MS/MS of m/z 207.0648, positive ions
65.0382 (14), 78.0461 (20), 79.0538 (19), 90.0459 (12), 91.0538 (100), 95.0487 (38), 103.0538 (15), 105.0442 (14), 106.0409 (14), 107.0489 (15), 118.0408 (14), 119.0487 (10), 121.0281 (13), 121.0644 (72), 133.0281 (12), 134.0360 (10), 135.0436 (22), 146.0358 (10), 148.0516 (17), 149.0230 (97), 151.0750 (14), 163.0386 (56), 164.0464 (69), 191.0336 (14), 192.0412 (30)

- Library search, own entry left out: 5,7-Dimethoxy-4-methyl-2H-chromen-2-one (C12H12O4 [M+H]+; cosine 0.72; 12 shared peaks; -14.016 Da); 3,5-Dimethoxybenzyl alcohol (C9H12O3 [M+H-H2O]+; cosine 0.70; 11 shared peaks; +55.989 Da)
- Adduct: [M+H]+
- Possible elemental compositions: C11H10O4 (-1.9 ppm), C6H11ClN4O2 (+2.3 ppm), C5H11N4O3P (+3.1 ppm), C6H10F4O3 (+4.4 ppm), C12H11FS (+4.7 ppm); 6 CHNOPSFCl formulas within 5 ppm
- What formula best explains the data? C11H10O4
- Ring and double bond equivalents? 7
- What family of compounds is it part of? Phenylpropanoids and polyketides / Coumarins and derivatives
- Structural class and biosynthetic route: Shikimates and Phenylpropanoids; Coumarins
- What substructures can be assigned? methoxy; benzene ring
- Proposed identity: citropten
- Please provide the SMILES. COc1cc(OC)c2ccc(=O)oc2c1
- Instrument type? Orbitrap ID-X
- Energy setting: NCE 60
